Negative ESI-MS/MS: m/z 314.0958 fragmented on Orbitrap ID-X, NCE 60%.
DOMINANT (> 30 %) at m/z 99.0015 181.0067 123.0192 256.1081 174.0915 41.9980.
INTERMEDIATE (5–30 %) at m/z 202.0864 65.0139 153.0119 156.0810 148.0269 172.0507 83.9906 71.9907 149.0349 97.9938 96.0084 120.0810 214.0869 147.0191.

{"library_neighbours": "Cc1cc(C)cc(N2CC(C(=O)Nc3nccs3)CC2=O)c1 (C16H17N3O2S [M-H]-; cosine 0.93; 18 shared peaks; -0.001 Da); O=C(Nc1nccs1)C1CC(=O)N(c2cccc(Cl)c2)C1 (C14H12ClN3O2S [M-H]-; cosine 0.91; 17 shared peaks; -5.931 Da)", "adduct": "[M-H]-", "formula": "C16H17N3O2S", "precursor_ion": "C16H16N3O2S-", "name": "1-(2,4-dimethylphenyl)-5-oxo-N-(1,3-thiazol-2-yl)pyrrolidine-3-carboxamide", "smiles": "Cc1ccc(N2CC(C(=O)Nc3nccs3)CC2=O)c(C)c1"}
